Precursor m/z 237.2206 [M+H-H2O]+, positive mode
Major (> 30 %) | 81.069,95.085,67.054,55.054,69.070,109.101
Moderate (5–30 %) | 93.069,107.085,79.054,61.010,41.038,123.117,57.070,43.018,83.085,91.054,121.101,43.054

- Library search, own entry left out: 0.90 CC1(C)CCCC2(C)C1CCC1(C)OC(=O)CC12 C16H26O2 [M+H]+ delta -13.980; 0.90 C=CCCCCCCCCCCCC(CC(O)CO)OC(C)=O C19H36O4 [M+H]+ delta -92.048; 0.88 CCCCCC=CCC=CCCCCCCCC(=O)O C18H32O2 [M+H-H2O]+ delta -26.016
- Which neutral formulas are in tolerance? C16H30O2 (-2.7 ppm)
- Best-fit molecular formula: C16H30O2
- Ring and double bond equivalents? 2
- What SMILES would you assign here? CC1(C)CCCC2(C)C1CCC(C)(O)C2CCO
- Which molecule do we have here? Ambroxdiol
- Instrument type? Orbitrap ID-X
- CE: NCE 60
